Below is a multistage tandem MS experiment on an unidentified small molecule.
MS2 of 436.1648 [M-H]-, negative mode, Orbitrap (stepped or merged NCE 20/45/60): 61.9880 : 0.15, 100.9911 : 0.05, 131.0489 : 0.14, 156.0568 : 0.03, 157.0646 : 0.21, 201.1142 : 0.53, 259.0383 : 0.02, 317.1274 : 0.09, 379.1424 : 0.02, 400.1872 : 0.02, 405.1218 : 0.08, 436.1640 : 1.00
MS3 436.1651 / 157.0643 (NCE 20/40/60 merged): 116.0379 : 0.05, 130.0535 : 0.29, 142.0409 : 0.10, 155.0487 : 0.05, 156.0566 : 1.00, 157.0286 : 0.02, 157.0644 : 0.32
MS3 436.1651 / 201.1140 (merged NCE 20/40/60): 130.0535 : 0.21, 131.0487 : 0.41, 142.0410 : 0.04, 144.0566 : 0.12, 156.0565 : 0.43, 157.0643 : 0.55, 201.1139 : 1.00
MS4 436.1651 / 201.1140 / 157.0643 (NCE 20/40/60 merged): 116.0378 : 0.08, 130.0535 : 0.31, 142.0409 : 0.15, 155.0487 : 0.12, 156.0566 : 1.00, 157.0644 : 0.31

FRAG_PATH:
C22H23ClN7O-, minus C11H10ClN3O gives C11H13N4-, minus C2H6N gives C9H7N3-
Formula: C22H24ClN7O
Smiles: CNC(=O)c1ccccc1Nc1nc(Nc2ccc(N3CCNCC3)cc2)ncc1Cl
